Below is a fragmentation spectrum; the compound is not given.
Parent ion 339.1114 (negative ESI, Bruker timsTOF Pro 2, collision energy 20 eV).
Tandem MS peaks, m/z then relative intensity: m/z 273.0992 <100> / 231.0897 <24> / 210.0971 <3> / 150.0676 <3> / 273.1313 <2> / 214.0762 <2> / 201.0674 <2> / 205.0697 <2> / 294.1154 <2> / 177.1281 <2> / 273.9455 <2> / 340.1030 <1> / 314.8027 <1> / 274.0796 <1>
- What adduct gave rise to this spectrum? [M+HCOO]-
- Chemical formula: C13H15FN4O3
- Detected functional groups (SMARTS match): amide, pyrrolidine, furan
- Structure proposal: Cc1nnc(N2CC(F)CC2CNC(=O)c2ccoc2)o1
